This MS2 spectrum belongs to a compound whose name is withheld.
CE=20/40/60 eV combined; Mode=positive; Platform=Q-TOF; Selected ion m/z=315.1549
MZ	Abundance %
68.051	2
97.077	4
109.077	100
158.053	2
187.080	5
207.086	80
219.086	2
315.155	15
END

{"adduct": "[M+H]+", "neutral_mass": "314.1467", "precursor_ion": "C13H18F3N6+", "fragments": "207.086 C7H10F3N4+, 187.080 C7H9F2N4+, 109.077 C6H9N2+, 97.077 C5H9N2+", "formula": "C13H17F3N6", "rdbe": "7", "groups": "imidazole, pyrimidine, trifluoromethyl", "smiles": "n1c(CNc2nc(N(C)C)cc(C(F)(F)F)n2)[nH]c(C)c1C"}
